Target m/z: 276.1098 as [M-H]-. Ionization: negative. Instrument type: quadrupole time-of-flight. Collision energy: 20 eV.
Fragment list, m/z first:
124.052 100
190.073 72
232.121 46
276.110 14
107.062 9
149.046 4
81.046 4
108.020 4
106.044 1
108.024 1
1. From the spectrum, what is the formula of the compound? C12H15N5O3
2. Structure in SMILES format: Cc1cc(C(=O)Nc2ccn(C(C)(C)C(=O)O)n2)n[nH]1
3. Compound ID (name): 2-methyl-2-[3-(5-methyl-1H-pyrazole-3-amido)-1H-pyrazol-1-yl]propanoic acid
